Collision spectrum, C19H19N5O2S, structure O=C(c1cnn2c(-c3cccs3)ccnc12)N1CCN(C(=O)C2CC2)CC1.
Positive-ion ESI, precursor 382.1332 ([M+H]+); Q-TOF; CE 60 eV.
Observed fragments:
strong (>30%): 228.0231 [C11H6N3OS+] 200.0286 [C10H6N3S+] 173.0174
medium (5-30%): 146.0066 121.0110 156.0564 129.0454
weak (<5%): 161.0177 167.0480 199.0207 109.0111 159.0015 134.0062 122.0067
Ion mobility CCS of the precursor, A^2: 189.6
